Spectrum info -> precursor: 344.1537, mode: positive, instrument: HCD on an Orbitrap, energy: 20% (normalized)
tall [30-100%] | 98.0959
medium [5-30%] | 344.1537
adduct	[M+H]+
candidate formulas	C17H21N5OS (-0.8 ppm), C11H24Cl2FN7 (+2.9 ppm), C16H25NO5S (+3.1 ppm), C14H22FN5O2S (-4.1 ppm), C12H25NO10 (-4.1 ppm); 24 CHNOPSFCl formulas within 5 ppm
formula	C17H21N5OS
smiles	c1cc(-c2nn3c(CN4CCCCC4)nnc3s2)ccc1OCC
name	6-(4-ethoxyphenyl)-3-(piperidin-1-ylmethyl)[1,2,4]triazolo[3,4-b][1,3,4]thiadiazole
